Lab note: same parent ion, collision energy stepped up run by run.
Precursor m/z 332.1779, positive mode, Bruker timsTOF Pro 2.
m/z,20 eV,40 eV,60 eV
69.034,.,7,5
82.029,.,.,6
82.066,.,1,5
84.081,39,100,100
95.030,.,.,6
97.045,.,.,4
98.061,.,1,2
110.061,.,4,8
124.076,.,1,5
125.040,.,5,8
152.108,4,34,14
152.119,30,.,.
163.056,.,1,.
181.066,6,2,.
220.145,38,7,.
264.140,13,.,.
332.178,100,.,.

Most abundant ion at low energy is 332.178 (C18H23FN3O2+); at high energy it is 84.081 (C5H10N+).
1. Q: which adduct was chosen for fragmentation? [M+H]+
2. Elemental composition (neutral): C18H22FN3O2
3. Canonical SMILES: O=C(CCCOc1ccc(F)cc1)N1CCCC(n2cccn2)C1
